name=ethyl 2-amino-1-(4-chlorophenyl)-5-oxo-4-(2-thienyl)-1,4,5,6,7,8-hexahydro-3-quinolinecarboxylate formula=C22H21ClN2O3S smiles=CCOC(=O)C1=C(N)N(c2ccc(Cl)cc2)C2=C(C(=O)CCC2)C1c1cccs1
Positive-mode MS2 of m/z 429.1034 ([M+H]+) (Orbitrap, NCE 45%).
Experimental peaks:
(110.9898, 9)
(204.0574, 7)
(206.0634, 9)
(222.0680, 10)
(230.0633, 5)
(232.0523, 39)
(248.0472, 8)
(257.0502, 5)
(271.0632, 9)
(273.0788, 100)
(299.0582, 53)
(301.1104, 14)
(317.0689, 22)
(342.0588, 4)
(345.1000, 7)
(383.0613, 5)
